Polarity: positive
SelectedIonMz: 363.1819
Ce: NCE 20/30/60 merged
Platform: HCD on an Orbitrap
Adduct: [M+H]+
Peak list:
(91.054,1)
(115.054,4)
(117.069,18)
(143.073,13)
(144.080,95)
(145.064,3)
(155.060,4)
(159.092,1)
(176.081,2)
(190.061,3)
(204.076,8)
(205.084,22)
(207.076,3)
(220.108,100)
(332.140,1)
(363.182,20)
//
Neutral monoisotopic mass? 362.1743. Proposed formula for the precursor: C21H23N4O2+. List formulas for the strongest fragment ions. 220.108 C11H14N3O2+; 205.084 C10H11N3O2+; 204.076 C10H10N3O2+; 144.080 C10H10N+; 143.073 C10H9N+. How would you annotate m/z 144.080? C10H10N+. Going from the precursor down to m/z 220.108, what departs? C10H9N. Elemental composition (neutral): C21H22N4O2. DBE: 13. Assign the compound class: Organoheterocyclic compounds > Indoles and derivatives > Indoles. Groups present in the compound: amide; benzene ring; pyridine; indole. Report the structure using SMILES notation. CC(C)c1cc(C(=O)NCCc2c[nH]c3ccccc23)c2c(C)noc2n1.
